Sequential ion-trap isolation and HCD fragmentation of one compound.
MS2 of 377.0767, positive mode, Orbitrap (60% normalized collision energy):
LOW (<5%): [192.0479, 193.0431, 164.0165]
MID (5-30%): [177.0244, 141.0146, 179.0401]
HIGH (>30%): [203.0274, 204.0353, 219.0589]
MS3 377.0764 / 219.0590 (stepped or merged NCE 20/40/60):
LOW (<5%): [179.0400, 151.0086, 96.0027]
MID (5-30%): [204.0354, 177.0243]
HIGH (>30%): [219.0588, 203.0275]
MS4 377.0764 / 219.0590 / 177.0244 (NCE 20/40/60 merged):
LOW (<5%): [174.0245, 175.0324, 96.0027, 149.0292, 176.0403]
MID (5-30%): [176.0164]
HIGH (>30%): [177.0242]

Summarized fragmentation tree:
C18H15F2N2O3S+, minus C7H4F2O2 gives C11H11N2OS+, minus C2H4N gives C9H7NOS+
1. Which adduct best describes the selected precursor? [M+H]+
2. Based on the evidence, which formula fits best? C18H14F2N2O3S
3. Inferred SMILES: c1(F)cccc(F)c1C(=O)OC1CN(c2nc3c(OC)cccc3s2)C1
